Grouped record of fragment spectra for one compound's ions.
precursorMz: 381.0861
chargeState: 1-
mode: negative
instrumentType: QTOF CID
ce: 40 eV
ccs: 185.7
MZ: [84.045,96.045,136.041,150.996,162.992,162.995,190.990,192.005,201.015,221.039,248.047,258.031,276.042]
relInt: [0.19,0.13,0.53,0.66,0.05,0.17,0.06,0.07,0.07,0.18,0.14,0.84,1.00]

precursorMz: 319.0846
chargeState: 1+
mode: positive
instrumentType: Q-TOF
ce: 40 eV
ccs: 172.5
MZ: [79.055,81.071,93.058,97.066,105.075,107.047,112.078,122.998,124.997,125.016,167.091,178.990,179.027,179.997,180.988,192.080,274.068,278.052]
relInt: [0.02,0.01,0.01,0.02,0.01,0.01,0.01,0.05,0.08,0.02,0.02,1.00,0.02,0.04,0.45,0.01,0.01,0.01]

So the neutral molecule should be 336.0879 from 381.0861 as [M+HCOO]-, 336.0879 from 319.0846 as [M+H-H2O]+.
- Provide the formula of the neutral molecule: C16H17ClN2O4
- Assign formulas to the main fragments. from the [M+HCOO]- precursor, 276.042 C14H11ClNO3-, 258.031 C14H9ClNO2-, 221.039 C12H10ClO2-, 150.996 C8H4ClO-, 84.045 C4H6NO-
- Molecule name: 2-[1-(5-chloro-1-benzofuran-2-carbonyl)-3-hydroxypiperidin-3-yl]acetamide
- SMILES: NC(=O)CC1(O)CCCN(C(=O)c2cc3cc(Cl)ccc3o2)C1
